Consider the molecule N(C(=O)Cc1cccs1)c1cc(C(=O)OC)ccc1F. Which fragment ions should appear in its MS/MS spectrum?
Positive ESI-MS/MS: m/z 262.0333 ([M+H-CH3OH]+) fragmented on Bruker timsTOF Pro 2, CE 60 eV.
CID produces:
              ProductMz  relative abundance [%]
-----------------------------------------------
                63.0221                      14
                83.0293                      12
                97.0107                      75
               108.0245                     100
               110.0376                      12
               126.0480                       6
               159.0240                       4
               164.0195                       4
               172.0583                      13
               173.0612                       8
Collision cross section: 154.6
